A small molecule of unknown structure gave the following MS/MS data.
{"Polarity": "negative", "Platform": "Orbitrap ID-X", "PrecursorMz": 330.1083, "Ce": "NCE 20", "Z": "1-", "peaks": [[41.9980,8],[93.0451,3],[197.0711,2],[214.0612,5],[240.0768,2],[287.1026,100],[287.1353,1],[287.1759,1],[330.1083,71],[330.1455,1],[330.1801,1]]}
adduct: [M-H]-
neutral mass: 331.1168
precursor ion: C16H16N3O5-
fragments: 287.1026 C15H15N2O4-, 214.0612 C11H8N3O2-, 41.9980 CNO-
neutral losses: CHNO (isocyanic acid) to 287.1026
diagnostic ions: 41.9980 = cyanate
formula: C16H17N3O5
rdbe: 10
class: Pyrimidine nucleosides / Pyrimidine 2-deoxyribonucleosides
groups: amide; alcohol; benzene ring; pyrimidine
smiles: c1cccc(C(=O)Nc2ccn(C3CC(O)C(CO)O3)c(=O)n2)c1
name: N4-Benzoyl-2'-deoxycytidine
